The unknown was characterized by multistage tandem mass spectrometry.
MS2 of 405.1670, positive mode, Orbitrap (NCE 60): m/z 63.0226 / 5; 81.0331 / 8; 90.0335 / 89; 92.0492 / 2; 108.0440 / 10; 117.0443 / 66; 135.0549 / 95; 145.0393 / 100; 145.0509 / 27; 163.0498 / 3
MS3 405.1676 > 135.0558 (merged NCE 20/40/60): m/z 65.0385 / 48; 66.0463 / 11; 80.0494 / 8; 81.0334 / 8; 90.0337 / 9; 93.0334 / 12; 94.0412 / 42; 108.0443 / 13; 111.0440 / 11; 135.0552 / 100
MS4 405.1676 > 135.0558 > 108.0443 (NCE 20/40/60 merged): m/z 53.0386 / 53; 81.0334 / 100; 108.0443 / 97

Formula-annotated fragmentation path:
C21H21N6O3+ -(C14H14N4O2)-> C7H7N2O+ -(CHN)-> C6H6NO+
ADDUCT	[M+H]+
FORMULA	C21H20N6O3
SMILES	O=C1COCC(CC2CN(C(=O)c3cccc(-n4cnnn4)c3)c3ccccc32)N1
